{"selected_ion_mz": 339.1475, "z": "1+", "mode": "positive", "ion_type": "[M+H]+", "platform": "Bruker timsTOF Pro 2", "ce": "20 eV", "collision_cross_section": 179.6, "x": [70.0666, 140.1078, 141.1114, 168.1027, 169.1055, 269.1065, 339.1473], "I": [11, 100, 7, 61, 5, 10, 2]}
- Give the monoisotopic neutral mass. 338.1397
- Main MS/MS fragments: 269.1065 C13H18ClN2O2+, 168.1027 C9H14NO2+, 140.1078 C8H14NO+, 70.0666 C4H8N+
- To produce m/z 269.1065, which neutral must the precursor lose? C4H6O
- What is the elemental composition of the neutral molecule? C17H23ClN2O3
- Unsaturation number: 7
- 2D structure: c1(Cl)ccc(OCCNC(=O)C2CCCN2C(=O)C(C)C)cc1
